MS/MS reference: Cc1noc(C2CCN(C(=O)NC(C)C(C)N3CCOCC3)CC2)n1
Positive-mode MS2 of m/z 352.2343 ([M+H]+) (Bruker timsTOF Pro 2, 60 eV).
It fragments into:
m/z 83.024  100 | 142.123  78 | 94.065  63 | 151.087  59 | 67.055  50 | 194.093  44 | 88.076  44 | 82.065  37 | 69.045  37 | 84.081  37 | 123.092  31 | 98.060  30 | 95.049  30 | 95.063  29 | 185.129  28 | 112.076  28 | 110.060  25 | 108.068  19 | 86.060  16 | 92.049  16.
